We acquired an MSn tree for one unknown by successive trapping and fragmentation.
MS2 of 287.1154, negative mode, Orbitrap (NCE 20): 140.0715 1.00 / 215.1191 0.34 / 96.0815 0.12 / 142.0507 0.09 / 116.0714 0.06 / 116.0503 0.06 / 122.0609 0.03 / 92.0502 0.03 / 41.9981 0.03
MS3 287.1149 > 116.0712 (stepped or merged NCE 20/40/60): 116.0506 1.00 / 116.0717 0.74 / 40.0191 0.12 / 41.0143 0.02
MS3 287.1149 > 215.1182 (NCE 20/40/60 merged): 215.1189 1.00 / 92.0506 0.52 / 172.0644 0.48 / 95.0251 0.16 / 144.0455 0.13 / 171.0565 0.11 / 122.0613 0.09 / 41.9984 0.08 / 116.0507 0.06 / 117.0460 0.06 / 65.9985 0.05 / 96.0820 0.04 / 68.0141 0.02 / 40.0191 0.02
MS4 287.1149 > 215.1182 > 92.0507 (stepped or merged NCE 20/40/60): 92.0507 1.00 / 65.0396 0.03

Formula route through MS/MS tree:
C14H15N4O3- -(C9H5N3O)-> C5H10NO2-
Which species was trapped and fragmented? [M-H]-
Formula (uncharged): C14H16N4O3
Elucidated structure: CC(C)C(NC(=O)c1cn(-c2ccccc2)nn1)C(=O)O
